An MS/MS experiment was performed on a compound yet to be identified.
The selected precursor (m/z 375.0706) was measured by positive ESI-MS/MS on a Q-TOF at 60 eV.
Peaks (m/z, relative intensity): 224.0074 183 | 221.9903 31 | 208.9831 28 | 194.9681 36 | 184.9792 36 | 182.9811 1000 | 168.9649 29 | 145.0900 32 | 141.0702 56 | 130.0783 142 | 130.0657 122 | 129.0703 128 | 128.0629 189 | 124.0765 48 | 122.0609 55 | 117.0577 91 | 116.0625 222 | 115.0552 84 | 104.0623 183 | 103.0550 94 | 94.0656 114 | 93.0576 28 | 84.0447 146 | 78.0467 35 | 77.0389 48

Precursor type [M+H]+; M(neutral) = 375.0706 - 1.0073 = 374.0633 Da.
Elemental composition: C18H19BrN2O2, +0.9 ppm, RDBE 10.
Main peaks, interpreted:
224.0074 C10H11BrN+, loss of C8H9NO2
182.9811 C8H8Br+, loss of C10H12N2O2
130.0783 C10H10+, loss of C8H10BrN2O2
129.0703 C10H9+, loss of C8H11BrN2O2
128.0629 C10H8+, loss of C8H12BrN2O2
116.0625 C9H8+, loss of C9H12BrN2O2
104.0623 C8H8+, loss of C10H12BrN2O2
94.0656 C6H8N+, loss of C12H12BrNO2
84.0447 C4H6NO+, loss of C14H14BrNO
Cleaved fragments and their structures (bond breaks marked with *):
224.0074 *N1CCCc2c(Br)cccc2C1
The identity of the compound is Cc1nc(C2CC2)oc1C(=O)N1CCCc2c(Br)cccc2C1, formula C18H19BrN2O2.
